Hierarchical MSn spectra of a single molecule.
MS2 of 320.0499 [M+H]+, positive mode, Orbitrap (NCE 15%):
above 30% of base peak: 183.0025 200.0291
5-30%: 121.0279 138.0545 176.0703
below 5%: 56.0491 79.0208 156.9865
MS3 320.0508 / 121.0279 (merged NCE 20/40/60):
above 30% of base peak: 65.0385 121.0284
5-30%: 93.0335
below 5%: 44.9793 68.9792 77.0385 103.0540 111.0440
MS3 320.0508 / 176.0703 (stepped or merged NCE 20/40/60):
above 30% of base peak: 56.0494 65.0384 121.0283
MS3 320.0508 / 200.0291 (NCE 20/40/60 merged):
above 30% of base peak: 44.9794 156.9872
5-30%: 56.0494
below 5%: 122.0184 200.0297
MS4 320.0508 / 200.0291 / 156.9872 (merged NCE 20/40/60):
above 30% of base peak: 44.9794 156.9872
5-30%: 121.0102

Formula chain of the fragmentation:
C16H15ClNO2S+, minus C9H10ClNS gives C7H5O2+
C16H15ClNO2S+, minus C6H5ClS gives C10H10NO2+
C16H15ClNO2S+, minus C7H4O2 gives C9H11ClNS+, minus C2H5N gives C7H6ClS+
Elemental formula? C16H14ClNO2S
What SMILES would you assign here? O=C1NC(CCSc2ccc(Cl)cc2)Oc2ccccc21
